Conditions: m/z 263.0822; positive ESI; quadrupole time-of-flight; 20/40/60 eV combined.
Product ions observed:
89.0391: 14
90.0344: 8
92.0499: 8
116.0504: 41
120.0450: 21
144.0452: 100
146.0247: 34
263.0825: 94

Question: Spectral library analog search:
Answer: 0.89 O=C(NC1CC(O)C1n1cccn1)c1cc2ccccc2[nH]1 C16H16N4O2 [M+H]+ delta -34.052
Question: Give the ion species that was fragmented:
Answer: [M+H-NH3]+
Question: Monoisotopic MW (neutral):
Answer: 279.1008
Question: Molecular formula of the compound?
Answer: C16H13N3O2
Question: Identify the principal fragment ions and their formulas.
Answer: 146.0247 C8H4NO2+; 144.0452 C9H6NO+; 116.0504 C8H6N+
Question: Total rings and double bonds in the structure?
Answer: 12
Question: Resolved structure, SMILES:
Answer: NC(=O)c1ccccc1NC(=O)c1c[nH]c2ccccc12
